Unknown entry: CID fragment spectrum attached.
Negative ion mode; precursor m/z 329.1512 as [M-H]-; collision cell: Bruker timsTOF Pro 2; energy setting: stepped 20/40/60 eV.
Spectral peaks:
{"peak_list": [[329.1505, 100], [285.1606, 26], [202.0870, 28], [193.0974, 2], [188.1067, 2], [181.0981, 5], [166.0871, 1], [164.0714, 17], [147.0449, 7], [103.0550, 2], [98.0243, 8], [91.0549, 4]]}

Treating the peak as [M-H]- leaves a neutral of 329.1512 + 1.0073 = 330.1585 Da.
Candidates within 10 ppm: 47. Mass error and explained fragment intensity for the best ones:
C11H22N8O2S -0.5 ppm, 73%
C18H22N2O4 +1.6 ppm, 98%
C12H23N6O3P +4.7 ppm, 75%
C11H19FN8O3 +6.2 ppm, 75%
C18H22N2O4 was retained as the molecular formula: +1.6 ppm, RDBE 9, best fragment agreement.
Formulas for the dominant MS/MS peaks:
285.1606 C17H21N2O2-, loss of carbon dioxide (CO2)
202.0870 C12H12NO2-, loss of C6H9NO2
164.0714 C9H10NO2-, loss of C9H11NO2
147.0449 C9H7O2-, loss of C9H14N2O2
98.0243 C4H4NO2-, loss of C14H17NO2
Possible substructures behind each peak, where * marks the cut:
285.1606 *C(Cc1ccccc1)NC(=O)C1CC(=O)N(CC2CC2)C1
164.0714 *NC(Cc1ccccc1)C(=O)O
147.0449 *C(Cc1ccccc1)C(=O)O
Record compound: 2-{[1-(cyclopropylmethyl)-5-oxopyrrolidin-3-yl]formamido}-3-phenylpropanoic acid [C18H22N2O4] O=C(NC(Cc1ccccc1)C(=O)O)C1CC(=O)N(CC2CC2)C1
